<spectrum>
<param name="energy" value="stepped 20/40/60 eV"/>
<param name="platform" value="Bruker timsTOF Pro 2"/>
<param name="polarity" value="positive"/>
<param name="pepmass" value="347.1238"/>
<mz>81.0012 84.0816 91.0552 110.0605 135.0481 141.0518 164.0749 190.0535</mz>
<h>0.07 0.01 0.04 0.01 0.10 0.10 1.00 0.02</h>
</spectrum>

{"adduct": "[M+H]+", "neutral_mass": "346.1163", "precursor_ion": "C15H21F2N2O3S+", "formula": "C15H20F2N2O3S", "rdbe": "6", "groups": "urea, benzene ring", "smiles": "CC1CN(C(=O)NCc2ccc(C(F)F)cc2)CCS(=O)(=O)C1"}
